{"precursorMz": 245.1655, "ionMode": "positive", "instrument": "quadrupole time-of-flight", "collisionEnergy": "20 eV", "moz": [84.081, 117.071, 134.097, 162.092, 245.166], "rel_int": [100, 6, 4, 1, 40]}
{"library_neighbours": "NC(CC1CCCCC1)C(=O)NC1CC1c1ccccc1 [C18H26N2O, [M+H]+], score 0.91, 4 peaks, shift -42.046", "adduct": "[M+H]+", "formula": "C15H20N2O", "smiles": "O=C(NCC1Cc2ccccc21)C1CCCCN1", "name": "N-({bicyclo[4.2.0]octa-1,3,5-trien-7-yl}methyl)piperidine-2-carboxamide"}
